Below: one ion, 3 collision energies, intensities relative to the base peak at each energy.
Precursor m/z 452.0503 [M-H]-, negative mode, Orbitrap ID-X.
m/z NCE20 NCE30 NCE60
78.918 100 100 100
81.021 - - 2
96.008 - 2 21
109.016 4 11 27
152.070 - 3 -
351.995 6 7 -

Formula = C23H20BrNO4
Class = Lignans, neolignans and related compounds / Aryltetralin lignans
Smiles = CC(C)C(C(=O)O)N1C(=O)C2C3c4ccccc4C(Br)(c4ccccc43)C2C1=O
